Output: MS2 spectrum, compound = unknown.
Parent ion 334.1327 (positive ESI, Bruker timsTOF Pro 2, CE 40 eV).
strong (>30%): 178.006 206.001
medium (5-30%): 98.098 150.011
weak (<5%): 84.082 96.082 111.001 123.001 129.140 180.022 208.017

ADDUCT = [M+H]+
FORMULA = C17H20ClN3O2
SMILES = CNCC1CCCN(C(=O)c2conc2-c2ccc(Cl)cc2)C1
